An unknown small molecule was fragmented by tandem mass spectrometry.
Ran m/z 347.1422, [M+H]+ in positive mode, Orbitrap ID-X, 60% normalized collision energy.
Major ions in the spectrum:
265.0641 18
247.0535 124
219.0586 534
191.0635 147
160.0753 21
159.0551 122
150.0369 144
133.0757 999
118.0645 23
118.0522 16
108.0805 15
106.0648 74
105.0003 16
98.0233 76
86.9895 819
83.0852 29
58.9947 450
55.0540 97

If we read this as [M+H]+, the neutral should be 347.1422 - 1.0073 = 346.1349 Da.
Note: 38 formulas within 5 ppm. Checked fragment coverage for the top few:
C18H22N2O3S -0.5 ppm, 100%
C12H23N6O2PS +2.4 ppm, 96%
C11H19FN8O2S +3.9 ppm, 100%
Equal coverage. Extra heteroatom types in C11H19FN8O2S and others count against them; C18H22N2O3S stands (-0.5 ppm, RDBE 9).
MS2 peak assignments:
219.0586 C11H11N2OS+, loss of C7H12O2
191.0635 C10H11N2S+, loss of C8H12O3
133.0757 C8H9N2+, loss of C10H14O3S
86.9895 C3H3OS+, loss of C15H20N2O2
58.9947 C2H3S+, loss of C16H20N2O3
Proposed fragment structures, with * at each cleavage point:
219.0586 *CC1SC(=Nc2ccc(C)cc2)N(*)C1=O
Assigned: 2-[3-cyclohexyl-2-(4-methylphenyl)imino-4-oxo-1,3-thiazolidin-5-yl]acetic acid / C18H22N2O3S / Cc1ccc(N=C2SC(CC(=O)O)C(=O)N2C2CCCCC2)cc1
